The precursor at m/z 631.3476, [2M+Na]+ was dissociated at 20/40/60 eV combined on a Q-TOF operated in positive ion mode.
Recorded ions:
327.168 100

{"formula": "C17H24N2O3", "precursor_ion": "C34H48N4NaO6+", "fragments": "327.168 C17H24N2NaO3+"}
